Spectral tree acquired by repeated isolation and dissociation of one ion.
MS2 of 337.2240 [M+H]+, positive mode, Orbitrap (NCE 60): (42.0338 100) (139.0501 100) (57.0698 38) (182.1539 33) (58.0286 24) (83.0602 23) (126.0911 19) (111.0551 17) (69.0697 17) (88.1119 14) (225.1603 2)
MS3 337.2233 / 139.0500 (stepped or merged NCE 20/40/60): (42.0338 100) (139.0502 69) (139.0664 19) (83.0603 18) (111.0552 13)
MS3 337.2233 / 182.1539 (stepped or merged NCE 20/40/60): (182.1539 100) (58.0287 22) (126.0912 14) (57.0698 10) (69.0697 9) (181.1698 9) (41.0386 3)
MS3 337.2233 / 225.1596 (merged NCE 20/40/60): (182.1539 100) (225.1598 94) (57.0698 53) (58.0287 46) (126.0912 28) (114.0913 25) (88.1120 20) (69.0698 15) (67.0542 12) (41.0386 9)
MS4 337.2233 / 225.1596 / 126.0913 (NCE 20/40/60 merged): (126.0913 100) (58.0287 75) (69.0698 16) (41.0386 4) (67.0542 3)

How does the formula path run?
C17H29N4O3+, minus C11H22N2O gives C6H7N2O2+
C17H29N4O3+, minus C6H9N3O2 gives C11H20NO+
C17H29N4O3+, minus C5H8N2O gives C12H21N2O2+, minus C5H9NO gives C7H12NO+
Q: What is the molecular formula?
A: C17H28N4O3
Q: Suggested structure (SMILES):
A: CCCCN(C)C(=O)C1CCN(C(=O)c2cn(C)c(=O)n2C)CC1
